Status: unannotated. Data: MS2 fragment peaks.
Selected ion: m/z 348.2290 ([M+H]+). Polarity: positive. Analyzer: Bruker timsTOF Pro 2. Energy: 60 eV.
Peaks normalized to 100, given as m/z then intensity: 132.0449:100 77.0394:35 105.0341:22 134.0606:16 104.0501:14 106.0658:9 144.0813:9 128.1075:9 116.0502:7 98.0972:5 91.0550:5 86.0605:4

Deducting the [M+H]+ adduct from the precursor gives 348.2290 - 1.0073 = 347.2217 Da.
Of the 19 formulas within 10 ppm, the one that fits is C19H29N3O3 (+2.4 ppm, RDBE 7).
Here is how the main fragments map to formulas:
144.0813 C10H10N+, loss of C9H20N2O3
134.0606 C8H8NO+, loss of C11H22N2O2
132.0449 C8H6NO+, loss of C11H24N2O2
128.1075 C7H14NO+, loss of C12H16N2O2
116.0502 C8H6N+, loss of C11H24N2O3
106.0658 C7H8N+, loss of C12H22N2O3
105.0341 C7H5O+, loss of C12H25N3O2; benzoyl
104.0501 C7H6N+, loss of C12H24N2O3
77.0394 C6H5+, loss of C13H25N3O3; phenyl
Matched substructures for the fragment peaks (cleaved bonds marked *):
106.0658 *CNc1ccccc1*
105.0341 *C(=O)c1ccccc1*
104.0501 *CNc1ccccc1*
77.0394 *c1ccccc1*
Our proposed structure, CCN(CC)C(=O)c1ccccc1NCC(=O)N1CC(C)OC(C)C1, matches the formula C19H29N3O3.
